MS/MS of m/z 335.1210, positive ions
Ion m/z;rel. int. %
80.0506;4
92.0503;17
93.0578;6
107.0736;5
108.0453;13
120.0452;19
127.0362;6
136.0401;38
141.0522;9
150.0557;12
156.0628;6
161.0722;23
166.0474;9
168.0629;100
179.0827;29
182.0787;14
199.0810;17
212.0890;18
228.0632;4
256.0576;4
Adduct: [M+H]+
Neutral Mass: 334.1129
Formula: C17H16F2N2O3
Precursor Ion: C17H17F2N2O3+
Rdbe: 10
Smiles: O=C(O)c1cccnc1CN1CCOC(c2ccc(F)c(F)c2)C1
Instrument: Bruker timsTOF Pro 2
Collision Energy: 40 eV
Ccs: 176.8
